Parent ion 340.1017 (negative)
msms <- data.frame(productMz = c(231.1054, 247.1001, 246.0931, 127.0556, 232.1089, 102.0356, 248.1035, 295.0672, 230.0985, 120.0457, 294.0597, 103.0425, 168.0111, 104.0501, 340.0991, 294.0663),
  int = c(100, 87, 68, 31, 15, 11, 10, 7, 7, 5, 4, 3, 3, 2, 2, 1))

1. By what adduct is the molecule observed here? [M-H]-
2. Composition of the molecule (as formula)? C19H19NO3S
3. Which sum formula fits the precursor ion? C19H18NO3S-
4. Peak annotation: 295.0672 C17H13NO2S-; 294.0597 C17H12NO2S-; 230.0985 C17H12N-; 127.0556 C10H7-; 102.0356 C7H4N-
5. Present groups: sulfone; alcohol; aniline nitrogen; benzene ring
6. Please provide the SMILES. O=S(=O)(CCO)c1ccc(NCc2ccc3ccccc3c2)cc1
7. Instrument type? Bruker timsTOF Pro 2
8. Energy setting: 40 eV
9. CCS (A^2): 187.4
